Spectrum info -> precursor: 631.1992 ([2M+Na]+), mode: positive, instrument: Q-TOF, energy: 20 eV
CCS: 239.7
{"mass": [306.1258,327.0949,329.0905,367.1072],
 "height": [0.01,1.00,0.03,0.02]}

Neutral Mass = 304.1046
Formula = C16H17FN2OS
Rdbe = 9
